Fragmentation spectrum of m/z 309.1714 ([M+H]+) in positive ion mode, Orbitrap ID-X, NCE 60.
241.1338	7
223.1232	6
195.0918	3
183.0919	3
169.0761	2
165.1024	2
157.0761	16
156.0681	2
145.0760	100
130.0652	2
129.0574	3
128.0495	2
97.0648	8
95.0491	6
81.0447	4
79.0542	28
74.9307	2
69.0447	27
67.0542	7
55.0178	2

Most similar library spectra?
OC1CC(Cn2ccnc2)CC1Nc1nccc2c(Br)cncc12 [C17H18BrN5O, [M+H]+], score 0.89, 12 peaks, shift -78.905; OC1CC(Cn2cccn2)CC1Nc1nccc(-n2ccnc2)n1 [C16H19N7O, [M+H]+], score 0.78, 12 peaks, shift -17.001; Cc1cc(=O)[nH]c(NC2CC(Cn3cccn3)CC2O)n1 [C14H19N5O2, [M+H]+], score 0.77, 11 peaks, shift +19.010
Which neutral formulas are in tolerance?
C15H29FOS2 (-0.9 ppm), C18H20N4O (+1.3 ppm), C10H21F5N4O (+1.9 ppm), C15H21FN4O2 (-2.4 ppm), C10H24N6O3S (+3.5 ppm); 12 CHNOPSFCl formulas within 5 ppm
Molecular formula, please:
C18H20N4O
Looking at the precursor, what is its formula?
C18H21N4O+
Which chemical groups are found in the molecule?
alcohol, benzene ring, pyridine, pyrazole
Structure, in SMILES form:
OC1CC(Cn2cccn2)CC1Nc1ccnc2ccccc12
